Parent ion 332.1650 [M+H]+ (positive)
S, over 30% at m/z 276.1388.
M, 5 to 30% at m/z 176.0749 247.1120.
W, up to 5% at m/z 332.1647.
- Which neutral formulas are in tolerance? C14H25N3O4S (+3.5 ppm), C14H26ClN5S (-6.1 ppm), C15H18FN7O (+6.2 ppm), C10H27FN5O2PS (-9.0 ppm); 43 CHNOPSFCl formulas within 10 ppm
- Which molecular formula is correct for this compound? C14H25N3O4S
- Assign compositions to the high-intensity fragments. 276.1388 C11H22N3O3S+; 247.1120 C10H19N2O3S+; 176.0749 C7H14NO2S+
- Ring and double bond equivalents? 4
- Suggested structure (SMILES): CCCS(=O)(=O)N1CCCC1C(=O)N1CCN(C(=O)CC)C1
- MS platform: Bruker timsTOF Pro 2
- Collision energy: 20 eV
- Collision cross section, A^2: 172.0
